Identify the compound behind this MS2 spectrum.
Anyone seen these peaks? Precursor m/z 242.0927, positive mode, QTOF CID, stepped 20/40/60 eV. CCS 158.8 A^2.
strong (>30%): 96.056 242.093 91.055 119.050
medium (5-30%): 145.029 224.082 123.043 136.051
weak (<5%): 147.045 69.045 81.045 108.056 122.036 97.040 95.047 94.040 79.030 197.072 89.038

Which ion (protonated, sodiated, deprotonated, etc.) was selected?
[M+H]+
Formula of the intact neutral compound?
C13H11N3O2
Which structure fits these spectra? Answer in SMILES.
O=C(Nc1cnccn1)C1COc2ccccc21
